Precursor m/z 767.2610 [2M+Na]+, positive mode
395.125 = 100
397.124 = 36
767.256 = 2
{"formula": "C19H21ClN4O2", "instrument": "Bruker timsTOF Pro 2", "collision_energy": "20 eV", "ccs": "263.8"}
